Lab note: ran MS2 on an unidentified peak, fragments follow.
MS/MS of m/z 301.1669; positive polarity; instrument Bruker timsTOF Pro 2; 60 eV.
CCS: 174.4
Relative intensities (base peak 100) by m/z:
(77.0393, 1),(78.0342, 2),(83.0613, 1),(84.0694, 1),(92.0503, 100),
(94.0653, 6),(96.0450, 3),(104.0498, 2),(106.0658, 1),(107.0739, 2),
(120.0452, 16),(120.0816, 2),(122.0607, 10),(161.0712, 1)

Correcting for [M+H]+, the parent compound comes out at 301.1669 - 1.0073 = 300.1596 Da.
24 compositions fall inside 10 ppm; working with C16H20N4O2 (+3.3 ppm; RDBE 9).
With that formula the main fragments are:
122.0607 C7H8NO+, loss of C9H13N3O
120.0452 C7H6NO+, loss of C9H15N3O
94.0653 C6H8N+, loss of C10H13N3O2
92.0503 C6H6N+, loss of C10H15N3O2
Proposed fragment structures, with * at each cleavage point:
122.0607 *C(=O)c1cccnc1C
120.0452 *C(=O)c1cccnc1C
94.0653 *c1cccnc1C
92.0503 *c1cccnc1C
Solution: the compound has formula C16H20N4O2 and SMILES Cc1cc(CN2CCN(C(=O)c3cccnc3C)CC2)on1.
